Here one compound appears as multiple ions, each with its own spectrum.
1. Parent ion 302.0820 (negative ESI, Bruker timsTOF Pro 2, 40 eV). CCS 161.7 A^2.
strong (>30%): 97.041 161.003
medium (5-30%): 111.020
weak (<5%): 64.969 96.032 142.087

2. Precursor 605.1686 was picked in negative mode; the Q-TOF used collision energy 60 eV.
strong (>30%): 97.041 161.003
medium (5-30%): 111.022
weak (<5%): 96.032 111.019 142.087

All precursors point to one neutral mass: 303.0893 from 302.0820 as [M-H]-, 303.0879 from 605.1686 as [2M-H]-.
{"formula": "C11H17N3O5S", "fragments": "from the [2M-H]- precursor, 161.003 C4H5N2O3S-; 97.041 C4H5N2O-", "smiles": "O=S(=O)(c1c(N)noc1C)N1C(C(=O)O)CCC1(C)C"}
